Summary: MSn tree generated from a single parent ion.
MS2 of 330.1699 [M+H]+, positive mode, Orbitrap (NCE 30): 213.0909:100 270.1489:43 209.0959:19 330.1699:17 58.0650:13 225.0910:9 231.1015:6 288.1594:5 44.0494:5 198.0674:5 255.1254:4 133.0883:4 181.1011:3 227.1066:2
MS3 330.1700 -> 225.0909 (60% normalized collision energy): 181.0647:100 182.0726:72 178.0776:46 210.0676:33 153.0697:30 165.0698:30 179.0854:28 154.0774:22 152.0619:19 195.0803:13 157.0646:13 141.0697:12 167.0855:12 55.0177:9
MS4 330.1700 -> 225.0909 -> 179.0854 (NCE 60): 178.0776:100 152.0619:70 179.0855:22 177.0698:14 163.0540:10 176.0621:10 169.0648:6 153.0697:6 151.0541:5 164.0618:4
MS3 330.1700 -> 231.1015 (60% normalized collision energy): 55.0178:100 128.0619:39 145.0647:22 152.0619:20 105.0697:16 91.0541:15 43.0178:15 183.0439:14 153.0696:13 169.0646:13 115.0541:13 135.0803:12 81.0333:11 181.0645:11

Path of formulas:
C19H24NO4+ -(C4H11NO2)-> C15H13O2+ -(CH2O2)-> C14H11+
C19H24NO4+ -(C5H9NO)-> C14H15O3+
Formula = C19H23NO4
Smiles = COc1ccc2c3c1OC1CC(OC(C)=O)C=CC31CCN(C)C2
Name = O-Acetylgalanthamine
